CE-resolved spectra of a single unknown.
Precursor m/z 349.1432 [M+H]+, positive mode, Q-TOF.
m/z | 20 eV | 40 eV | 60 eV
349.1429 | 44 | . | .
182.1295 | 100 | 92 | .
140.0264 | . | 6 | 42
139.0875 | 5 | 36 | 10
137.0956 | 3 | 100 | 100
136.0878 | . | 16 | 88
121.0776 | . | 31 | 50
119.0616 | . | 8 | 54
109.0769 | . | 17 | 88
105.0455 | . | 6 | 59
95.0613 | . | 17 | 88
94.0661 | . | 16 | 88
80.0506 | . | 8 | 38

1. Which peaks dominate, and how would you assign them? 182.1295 C9H16N3O+, 140.0264 C7H7ClN+, 139.0875 C7H11N2O+, 136.0878 C7H10N3+, 109.0769 C6H9N2+, 105.0455 C6H5N2+, 95.0613 C5H7N2+, 94.0661 C6H8N+
2. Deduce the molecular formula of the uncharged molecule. C17H21ClN4O2
3. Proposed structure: Cc1cccc(NC(=O)N2CCOC(C)(c3cnn(C)c3)C2)c1Cl
